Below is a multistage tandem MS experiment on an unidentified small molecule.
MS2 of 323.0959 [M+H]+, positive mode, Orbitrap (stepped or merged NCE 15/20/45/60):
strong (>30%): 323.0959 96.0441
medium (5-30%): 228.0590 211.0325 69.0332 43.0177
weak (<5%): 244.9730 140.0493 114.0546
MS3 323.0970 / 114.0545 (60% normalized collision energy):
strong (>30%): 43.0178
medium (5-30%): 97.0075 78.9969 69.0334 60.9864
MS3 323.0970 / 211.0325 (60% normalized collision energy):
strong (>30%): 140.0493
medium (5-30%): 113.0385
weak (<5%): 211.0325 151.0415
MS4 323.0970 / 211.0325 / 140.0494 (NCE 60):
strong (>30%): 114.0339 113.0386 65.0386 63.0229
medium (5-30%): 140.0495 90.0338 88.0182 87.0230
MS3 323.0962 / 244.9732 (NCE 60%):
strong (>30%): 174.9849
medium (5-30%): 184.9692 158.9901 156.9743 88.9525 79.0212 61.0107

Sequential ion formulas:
C17H15N4OS+, minus C5H8N2O gives C12H7N2S+
1. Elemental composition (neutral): C17H14N4OS
2. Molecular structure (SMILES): c1ccccc1-c1cc2c(NCc3ncoc3C)ncnc2s1
